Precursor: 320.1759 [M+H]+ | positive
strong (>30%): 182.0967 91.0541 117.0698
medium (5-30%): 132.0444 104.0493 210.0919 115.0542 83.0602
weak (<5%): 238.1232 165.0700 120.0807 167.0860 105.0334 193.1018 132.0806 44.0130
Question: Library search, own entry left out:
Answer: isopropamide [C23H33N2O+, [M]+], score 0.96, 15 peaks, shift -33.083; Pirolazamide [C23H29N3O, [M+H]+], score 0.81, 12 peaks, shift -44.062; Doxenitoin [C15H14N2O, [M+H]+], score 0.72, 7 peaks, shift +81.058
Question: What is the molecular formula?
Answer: C20H21N3O
Question: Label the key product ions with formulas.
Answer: 210.0919 C14H12NO+, 182.0967 C13H12N+, 132.0444 C8H6NO+, 104.0493 C7H6N+, 83.0602 C4H7N2+
Question: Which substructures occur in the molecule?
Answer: amide; benzene ring; imidazole
Question: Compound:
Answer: Imidafenacin
Question: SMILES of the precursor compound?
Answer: Cc1nccn1CCC(C(N)=O)(c1ccccc1)c1ccccc1
Question: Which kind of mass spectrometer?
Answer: Orbitrap ID-X
Question: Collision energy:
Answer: 60% (normalized)
